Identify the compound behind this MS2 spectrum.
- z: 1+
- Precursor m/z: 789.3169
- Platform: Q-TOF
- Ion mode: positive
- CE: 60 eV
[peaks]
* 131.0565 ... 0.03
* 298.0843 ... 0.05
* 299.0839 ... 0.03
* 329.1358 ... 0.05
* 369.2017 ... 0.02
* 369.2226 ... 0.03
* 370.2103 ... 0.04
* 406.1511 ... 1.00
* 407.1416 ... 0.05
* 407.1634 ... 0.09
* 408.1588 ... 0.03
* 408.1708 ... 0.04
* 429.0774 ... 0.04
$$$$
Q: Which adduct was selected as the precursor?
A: [2M+Na]+
Q: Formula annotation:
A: C24H21N3O2
Q: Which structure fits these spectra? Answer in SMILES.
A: Cc1ccnc(NC(=O)CCc2nc(-c3ccccc3)c(-c3ccccc3)o2)c1
